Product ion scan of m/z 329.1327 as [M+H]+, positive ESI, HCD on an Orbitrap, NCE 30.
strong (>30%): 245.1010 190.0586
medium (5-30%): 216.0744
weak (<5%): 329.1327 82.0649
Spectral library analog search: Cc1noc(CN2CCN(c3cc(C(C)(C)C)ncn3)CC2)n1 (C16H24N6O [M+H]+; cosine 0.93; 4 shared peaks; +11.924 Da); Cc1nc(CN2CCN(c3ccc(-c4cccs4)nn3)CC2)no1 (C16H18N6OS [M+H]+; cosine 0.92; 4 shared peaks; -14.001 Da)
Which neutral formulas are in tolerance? C13H15F3N6O (-1.6 ppm), C8H21FN8OS2 (-2.9 ppm), C17H25ClO2S (-2.9 ppm), C10H16N8O5 (+3.2 ppm), C17H22ClFO3 (+3.9 ppm); 29 CHNOPSFCl formulas within 5 ppm
Composition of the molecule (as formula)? C13H15F3N6O
Elemental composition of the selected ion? C13H16F3N6O+
Interpreted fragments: 245.1010 C10H12F3N4+, 216.0744 C9H9F3N3+, 190.0586 C7H7F3N3+, 82.0649 C5H8N+
Anyone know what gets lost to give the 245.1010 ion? C3H4N2O
List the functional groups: tertiary amine; piperazine; trifluoromethyl
Proposed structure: Cc1nnc(CN2CCN(c3ccc(C(F)(F)F)nn3)CC2)o1
